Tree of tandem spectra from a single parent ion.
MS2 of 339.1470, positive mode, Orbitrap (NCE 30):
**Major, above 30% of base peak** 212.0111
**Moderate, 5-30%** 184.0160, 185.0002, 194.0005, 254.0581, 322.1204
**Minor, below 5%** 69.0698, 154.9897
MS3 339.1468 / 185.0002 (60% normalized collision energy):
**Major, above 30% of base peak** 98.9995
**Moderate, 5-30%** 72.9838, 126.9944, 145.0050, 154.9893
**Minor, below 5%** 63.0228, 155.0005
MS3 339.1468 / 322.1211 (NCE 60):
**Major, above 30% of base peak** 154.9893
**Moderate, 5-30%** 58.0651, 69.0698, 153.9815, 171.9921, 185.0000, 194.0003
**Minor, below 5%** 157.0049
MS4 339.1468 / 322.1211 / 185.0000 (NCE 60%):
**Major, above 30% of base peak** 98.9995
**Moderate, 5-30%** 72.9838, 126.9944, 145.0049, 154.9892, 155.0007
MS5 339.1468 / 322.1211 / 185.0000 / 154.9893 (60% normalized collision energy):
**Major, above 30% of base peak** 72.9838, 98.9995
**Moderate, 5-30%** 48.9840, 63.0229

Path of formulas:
C17H24ClN2O3+, minus H3N gives C17H21ClNO3+
Q: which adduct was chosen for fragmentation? [M+H]+. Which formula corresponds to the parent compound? C17H23ClN2O3. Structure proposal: CC(C)N(C(=O)COc1ccc(Cl)cc1C(N)=O)C1CCCC1.
